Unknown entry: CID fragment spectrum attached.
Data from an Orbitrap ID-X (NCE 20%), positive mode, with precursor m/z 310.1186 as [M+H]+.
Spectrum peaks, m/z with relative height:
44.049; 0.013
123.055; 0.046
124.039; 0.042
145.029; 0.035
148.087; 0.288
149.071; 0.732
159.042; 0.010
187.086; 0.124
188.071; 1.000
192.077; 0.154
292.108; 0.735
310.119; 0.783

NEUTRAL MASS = 309.1113
PRECURSOR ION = C17H16N3O3+
FRAGMENTS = 292.108 C17H14N3O2+; 188.071 C11H10NO2+; 149.071 C8H9N2O+
NEUTRAL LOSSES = H2O (water) to 292.108
FORMULA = C17H15N3O3
RDBE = 12
GROUPS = amide, benzene ring, pyridine, furan
SMILES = c1cccnc1C(=O)NCCNC(=O)c1cc2ccccc2o1
